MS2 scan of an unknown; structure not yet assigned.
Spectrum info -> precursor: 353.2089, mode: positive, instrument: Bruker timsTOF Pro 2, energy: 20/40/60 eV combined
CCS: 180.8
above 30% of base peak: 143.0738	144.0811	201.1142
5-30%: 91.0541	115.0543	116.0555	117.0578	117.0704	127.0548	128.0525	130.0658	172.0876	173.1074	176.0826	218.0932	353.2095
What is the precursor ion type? [M+H]+
Assigned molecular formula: C19H24N6O
Structure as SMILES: CC(NCC1CCCOC1c1cn[nH]c1)c1ccccc1-n1ccnn1
